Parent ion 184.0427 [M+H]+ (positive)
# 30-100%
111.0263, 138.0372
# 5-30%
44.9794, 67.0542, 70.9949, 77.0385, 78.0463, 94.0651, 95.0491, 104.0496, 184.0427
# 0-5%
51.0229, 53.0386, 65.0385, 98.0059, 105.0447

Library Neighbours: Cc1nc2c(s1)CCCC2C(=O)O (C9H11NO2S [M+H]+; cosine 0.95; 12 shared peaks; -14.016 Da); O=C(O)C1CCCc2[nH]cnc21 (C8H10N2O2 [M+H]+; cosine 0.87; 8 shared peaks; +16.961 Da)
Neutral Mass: 183.0354
Formula: C8H9NO2S
Smiles: C1CCC(C(=O)O)c2ncsc21
Instrument: Orbitrap ID-X, MSn scans merged into one pseudo-MS2
Collision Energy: NCE 20/30/40/60 merged
